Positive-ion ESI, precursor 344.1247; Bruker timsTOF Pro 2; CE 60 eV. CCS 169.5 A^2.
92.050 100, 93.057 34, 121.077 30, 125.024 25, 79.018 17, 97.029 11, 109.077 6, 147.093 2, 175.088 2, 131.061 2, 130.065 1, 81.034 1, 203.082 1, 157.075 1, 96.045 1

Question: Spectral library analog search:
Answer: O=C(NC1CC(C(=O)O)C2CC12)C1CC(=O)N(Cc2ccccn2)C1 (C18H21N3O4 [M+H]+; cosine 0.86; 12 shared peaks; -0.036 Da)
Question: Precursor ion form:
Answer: [M+H]+
Question: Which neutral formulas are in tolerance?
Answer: C17H17N3O5 (+1.8 ppm), C18H18FN3OS (+5.7 ppm), C12H21Cl2F2N5 (+9.4 ppm); 69 CHNOPSFCl formulas within 10 ppm
Question: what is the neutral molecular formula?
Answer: C17H17N3O5
Question: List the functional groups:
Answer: carboxylic acid, amide, lactam, pyridine, furan
Question: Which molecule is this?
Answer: 5-[({5-oxo-1-[(pyridin-2-yl)methyl]pyrrolidin-3-yl}formamido)methyl]furan-2-carboxylic acid
Question: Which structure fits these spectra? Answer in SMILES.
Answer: O=C(O)c1ccc(CNC(=O)C2CC(=O)N(Cc3ccccn3)C2)o1
